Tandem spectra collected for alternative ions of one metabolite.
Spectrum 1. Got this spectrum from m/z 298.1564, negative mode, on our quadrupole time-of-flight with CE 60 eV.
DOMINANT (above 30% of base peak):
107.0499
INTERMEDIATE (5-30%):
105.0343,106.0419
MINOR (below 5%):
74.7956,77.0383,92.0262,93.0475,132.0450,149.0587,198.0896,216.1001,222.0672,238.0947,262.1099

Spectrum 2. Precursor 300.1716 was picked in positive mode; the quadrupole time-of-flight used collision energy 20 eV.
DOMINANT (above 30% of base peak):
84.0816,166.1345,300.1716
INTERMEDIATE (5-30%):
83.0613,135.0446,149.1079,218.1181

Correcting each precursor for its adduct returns 299.1637 from 298.1564 as [M-H]-, 299.1643 from 300.1716 as [M+H]+.
formula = C17H21N3O2
fragments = from the [M-H]- precursor, 198.0896 C13H12NO-, 132.0450 C8H6NO-, 107.0499 C7H7O-, 105.0343 C7H5O-, 77.0383 C6H5-
smiles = Cc1ccc(O)c(C(=O)N2CCCCC2c2ccnn2C)c1
